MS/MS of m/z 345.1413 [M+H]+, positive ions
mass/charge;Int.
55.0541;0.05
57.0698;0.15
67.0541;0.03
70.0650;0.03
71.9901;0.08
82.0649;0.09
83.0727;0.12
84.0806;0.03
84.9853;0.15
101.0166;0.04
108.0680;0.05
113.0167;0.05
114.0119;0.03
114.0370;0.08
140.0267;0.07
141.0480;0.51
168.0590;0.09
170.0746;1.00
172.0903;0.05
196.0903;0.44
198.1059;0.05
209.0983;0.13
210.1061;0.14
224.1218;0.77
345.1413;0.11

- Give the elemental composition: C14H24N4O2S2
- Label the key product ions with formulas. 224.1218 C11H18N3S+; 210.1061 C10H16N3S+; 196.0903 C9H14N3S+; 170.0746 C7H12N3S+; 141.0480 C6H9N2S+; 84.9853 C2HN2S+; 83.0727 C5H9N+; 57.0698 C4H9+
- Structure, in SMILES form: N1(c2nnc(C(C)(C)C)s2)CCCC(NS(=O)(=O)C2CC2)C1
- Annotated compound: N-[1-(5-tert-butyl-1,3,4-thiadiazol-2-yl)piperidin-3-yl]cyclopropanesulfonamide
- Which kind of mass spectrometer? Orbitrap ID-X
- Collision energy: NCE 60%
